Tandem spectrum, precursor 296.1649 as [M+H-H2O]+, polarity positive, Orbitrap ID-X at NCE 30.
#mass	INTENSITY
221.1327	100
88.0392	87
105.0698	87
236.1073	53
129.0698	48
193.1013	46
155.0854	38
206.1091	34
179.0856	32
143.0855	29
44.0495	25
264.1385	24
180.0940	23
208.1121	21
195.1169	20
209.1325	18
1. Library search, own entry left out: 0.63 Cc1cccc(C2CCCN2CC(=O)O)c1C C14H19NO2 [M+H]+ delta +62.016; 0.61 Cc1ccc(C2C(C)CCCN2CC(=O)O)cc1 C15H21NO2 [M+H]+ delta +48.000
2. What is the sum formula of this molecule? C19H23NO3
3. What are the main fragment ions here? 236.1073 C16H14NO+, 221.1327 C17H17+, 206.1091 C16H14+, 193.1013 C15H13+, 155.0854 C12H11+, 129.0698 C10H9+, 105.0698 C8H9+, 88.0392 C3H6NO2+
4. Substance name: Mavoglurant
5. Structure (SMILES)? C1CCC(O)(C#Cc2cccc(C)c2)C2CCN(C(=O)OC)C12
